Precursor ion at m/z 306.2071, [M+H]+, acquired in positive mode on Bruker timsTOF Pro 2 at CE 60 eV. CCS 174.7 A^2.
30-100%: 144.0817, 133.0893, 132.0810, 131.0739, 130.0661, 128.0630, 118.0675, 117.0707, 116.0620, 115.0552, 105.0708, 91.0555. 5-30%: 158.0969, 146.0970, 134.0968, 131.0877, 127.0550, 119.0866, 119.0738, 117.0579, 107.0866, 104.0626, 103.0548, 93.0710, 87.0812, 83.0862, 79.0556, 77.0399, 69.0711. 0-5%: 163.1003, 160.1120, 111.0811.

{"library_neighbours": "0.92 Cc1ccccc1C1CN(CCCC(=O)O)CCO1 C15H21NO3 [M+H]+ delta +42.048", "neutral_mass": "305.1991", "formula": "C18H27NO3", "precursor_ion": "C18H28NO3+", "fragments": "130.0661 C9H8N+; 117.0707 C9H9+; 115.0552 C9H7+", "smiles": "Cc1ccccc1C1CN(CCC(C)(C)CC(=O)O)CCO1"}
